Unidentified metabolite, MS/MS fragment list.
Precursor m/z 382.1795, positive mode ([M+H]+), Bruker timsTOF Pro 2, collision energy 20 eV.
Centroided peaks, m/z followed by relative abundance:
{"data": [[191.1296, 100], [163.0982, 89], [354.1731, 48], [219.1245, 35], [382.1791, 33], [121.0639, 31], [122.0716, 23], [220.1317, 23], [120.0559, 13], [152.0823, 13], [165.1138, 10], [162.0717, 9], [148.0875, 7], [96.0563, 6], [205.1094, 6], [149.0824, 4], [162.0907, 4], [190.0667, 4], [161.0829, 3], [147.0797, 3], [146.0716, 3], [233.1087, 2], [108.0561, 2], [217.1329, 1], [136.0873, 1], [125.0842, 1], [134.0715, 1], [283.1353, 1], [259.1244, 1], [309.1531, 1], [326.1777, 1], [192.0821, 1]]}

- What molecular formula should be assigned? C19H20FN7O
- Best-matching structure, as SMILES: CC(C(=O)N1CCN(c2ncccn2)CC1)n1cc(-c2ccccc2F)nn1
- What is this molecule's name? 2-[4-(2-fluorophenyl)-1H-1,2,3-triazol-1-yl]-1-[4-(pyrimidin-2-yl)piperazin-1-yl]propan-1-one
